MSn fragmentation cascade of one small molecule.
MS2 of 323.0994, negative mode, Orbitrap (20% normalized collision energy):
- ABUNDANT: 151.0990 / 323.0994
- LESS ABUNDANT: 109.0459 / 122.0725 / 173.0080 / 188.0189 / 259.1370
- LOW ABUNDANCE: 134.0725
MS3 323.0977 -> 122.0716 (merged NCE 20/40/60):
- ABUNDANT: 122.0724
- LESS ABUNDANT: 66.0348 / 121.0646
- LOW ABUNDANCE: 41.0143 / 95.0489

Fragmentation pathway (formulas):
C14H16FN4O2S- -(C8H8FNO2S)-> C6H8N3-
adduct: [M-H]-
formula: C14H17FN4O2S
smiles: Cc1nc(C2CCCN2S(=O)(=O)Cc2cccc(F)c2)n[nH]1
name: 3-{1-[(3-FLUOROPHENYL)METHANESULFONYL]PYRROLIDIN-2-YL}-5-METHYL-4H-1,2,4-TRIAZOLE
